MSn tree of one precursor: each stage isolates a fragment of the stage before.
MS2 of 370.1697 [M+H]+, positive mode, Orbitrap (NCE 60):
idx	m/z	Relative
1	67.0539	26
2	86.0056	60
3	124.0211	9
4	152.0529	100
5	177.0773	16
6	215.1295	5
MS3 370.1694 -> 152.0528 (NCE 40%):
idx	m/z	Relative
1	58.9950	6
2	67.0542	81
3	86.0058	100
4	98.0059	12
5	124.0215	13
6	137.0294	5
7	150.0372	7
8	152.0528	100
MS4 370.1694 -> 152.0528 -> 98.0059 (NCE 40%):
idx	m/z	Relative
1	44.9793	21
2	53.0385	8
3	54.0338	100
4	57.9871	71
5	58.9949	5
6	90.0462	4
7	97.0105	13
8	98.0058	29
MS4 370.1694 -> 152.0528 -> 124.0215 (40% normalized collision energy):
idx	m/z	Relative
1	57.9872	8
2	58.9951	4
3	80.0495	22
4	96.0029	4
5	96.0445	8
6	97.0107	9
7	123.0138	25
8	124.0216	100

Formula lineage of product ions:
C19H24N5OS+ -(C11H14N4O)-> C8H10NS+ -(C4H6)-> C4H4NS+
C19H24N5OS+ -(C11H14N4O)-> C8H10NS+ -(C2H4)-> C6H6NS+
Formula	C19H23N5OS
Smiles	Cc1cc(C(=O)NC2(c3nccs3)CCCC2)c2cnn(C(C)C)c2n1
